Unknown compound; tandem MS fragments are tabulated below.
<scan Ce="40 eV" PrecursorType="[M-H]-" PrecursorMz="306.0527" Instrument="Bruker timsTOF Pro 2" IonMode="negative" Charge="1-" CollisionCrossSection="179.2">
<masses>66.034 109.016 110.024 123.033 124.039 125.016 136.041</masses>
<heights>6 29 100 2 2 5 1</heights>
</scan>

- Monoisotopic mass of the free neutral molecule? 307.0611
- Give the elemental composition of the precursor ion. C15H13ClNO4-
- Deduce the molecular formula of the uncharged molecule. C15H14ClNO4
- Key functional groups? carboxylic acid, amide, benzene ring, furan, aryl chloride
- Structure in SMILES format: O=C(O)c1ccc(C(=O)NCCCc2ccccc2Cl)o1
- Name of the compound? 5-{[3-(2-chlorophenyl)propyl]carbamoyl}furan-2-carboxylic acid
